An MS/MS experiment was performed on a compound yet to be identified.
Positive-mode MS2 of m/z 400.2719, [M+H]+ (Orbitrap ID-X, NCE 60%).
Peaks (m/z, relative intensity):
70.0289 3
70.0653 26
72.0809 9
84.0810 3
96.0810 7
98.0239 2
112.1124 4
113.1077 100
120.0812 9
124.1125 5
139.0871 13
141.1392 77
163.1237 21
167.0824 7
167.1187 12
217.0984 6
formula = C22H33N5O2
smiles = O=C(CCNC(=O)N1CCC(N2CCCC2)C1)N1CCN(c2ccccc2)CC1
